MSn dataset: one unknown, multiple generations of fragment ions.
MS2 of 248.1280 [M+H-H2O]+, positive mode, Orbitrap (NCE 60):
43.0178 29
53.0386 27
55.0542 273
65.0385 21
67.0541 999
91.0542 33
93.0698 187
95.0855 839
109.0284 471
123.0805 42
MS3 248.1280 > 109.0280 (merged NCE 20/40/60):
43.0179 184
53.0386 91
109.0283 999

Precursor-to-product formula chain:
C14H18NO3+ -(C8H13NO)-> C6H5O2+
Question: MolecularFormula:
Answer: C14H19NO4
Question: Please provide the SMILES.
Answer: C1CCCC(C(=O)O)C(NC(=O)c2ccoc2C)C1
